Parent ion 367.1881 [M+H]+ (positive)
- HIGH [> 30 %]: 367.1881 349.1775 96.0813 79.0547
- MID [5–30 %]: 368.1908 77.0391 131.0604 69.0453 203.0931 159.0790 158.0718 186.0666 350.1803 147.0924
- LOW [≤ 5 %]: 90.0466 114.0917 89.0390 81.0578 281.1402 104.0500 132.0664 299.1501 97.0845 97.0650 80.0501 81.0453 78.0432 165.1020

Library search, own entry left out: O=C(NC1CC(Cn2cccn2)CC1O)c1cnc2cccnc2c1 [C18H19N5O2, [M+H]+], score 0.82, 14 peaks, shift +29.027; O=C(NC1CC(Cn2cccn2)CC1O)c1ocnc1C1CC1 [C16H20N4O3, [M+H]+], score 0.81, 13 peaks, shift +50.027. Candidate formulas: C13H27ClF4N4O (-0.4 ppm), C19H22N6O2 (+1.1 ppm), C16H26ClF3N4 (+2.8 ppm), C11H26F4N6OS (-4.6 ppm); 62 CHNOPSFCl formulas within 10 ppm. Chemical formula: C19H22N6O2. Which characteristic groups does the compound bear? amide, alcohol, benzene ring, pyrazole. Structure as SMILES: C1(Cn2cccn2)CC(O)C(NC(=O)Cc2ccc(-n3cnnc3)cc2)C1. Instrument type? Bruker timsTOF Pro 2. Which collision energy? 20/40/60 eV combined. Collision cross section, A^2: 186.9.
